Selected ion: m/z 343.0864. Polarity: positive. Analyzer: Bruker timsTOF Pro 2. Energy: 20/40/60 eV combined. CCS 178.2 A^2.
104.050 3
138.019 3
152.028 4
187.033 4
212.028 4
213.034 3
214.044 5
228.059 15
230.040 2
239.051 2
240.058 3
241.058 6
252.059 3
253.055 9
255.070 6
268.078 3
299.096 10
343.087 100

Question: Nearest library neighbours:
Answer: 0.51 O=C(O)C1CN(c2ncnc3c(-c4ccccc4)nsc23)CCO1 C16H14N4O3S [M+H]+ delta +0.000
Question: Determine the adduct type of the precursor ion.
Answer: [M+H]+
Question: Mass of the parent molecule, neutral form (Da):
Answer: 342.0787
Question: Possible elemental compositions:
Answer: C16H14N4O3S (+1.4 ppm), C7H18Cl2F2N6O3 (+1.7 ppm), C9H17F3O10 (+5.1 ppm); 104 CHNOPSFCl formulas within 10 ppm
Question: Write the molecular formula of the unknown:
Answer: C16H14N4O3S
Question: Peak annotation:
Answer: 299.096 C15H15N4OS+, 255.070 C13H11N4S+, 253.055 C13H9N4S+, 214.044 C11H8N3S+, 212.028 C11H6N3S+
Question: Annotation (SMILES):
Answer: O=C(O)C1COCCN1c1ncnc2c(-c3ccccc3)nsc12
